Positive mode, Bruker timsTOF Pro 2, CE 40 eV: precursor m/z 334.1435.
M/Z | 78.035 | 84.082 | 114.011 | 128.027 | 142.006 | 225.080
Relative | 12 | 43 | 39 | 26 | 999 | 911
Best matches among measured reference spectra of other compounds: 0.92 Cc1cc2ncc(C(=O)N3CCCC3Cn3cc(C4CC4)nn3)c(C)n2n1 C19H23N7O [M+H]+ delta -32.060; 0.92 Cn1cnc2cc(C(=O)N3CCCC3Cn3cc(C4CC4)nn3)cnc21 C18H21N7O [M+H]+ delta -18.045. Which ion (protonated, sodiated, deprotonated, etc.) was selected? [M+H]+. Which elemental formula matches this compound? C16H20ClN5O. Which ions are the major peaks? 225.080 C11H14ClN2O+; 142.006 C6H5ClNO+; 84.082 C5H10N+. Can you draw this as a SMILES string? n1(C)cc(Cl)cc1C(=O)N1CCCC1Cn1cc(C2CC2)nn1.
